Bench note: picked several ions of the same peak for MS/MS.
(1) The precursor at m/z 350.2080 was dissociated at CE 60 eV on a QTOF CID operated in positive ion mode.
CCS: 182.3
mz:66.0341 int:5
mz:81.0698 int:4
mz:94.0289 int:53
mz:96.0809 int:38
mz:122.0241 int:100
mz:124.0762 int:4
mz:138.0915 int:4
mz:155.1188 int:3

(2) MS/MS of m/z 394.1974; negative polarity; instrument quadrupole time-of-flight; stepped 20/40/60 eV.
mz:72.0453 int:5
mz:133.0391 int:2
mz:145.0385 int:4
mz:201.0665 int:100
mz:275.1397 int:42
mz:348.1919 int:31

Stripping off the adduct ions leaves 349.2007 from 350.2080 as [M+H]+; 349.1992 from 394.1974 as [M+HCOO]-.
1. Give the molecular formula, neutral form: C18H27N3O4
2. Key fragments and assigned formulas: from the [M+HCOO]- precursor, 348.1919 C18H26N3O4-, 275.1397 C15H19N2O3-, 201.0665 C11H9N2O2-, 72.0453 C3H6NO-
3. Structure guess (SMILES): CNC(=O)CC1(O)CCCN(C(=O)c2cccnc2OCC(C)C)C1
4. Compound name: 2-{3-hydroxy-1-[2-(2-methylpropoxy)pyridine-3-carbonyl]piperidin-3-yl}-N-methylacetamide
